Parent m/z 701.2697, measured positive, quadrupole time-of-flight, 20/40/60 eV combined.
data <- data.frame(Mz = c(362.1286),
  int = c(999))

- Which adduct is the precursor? [2M+Na]+
- Mass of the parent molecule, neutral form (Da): 339.1394
- Determine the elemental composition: C16H19F2N3O3
- Can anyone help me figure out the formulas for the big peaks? 362.1286 C16H19F2N3NaO3+
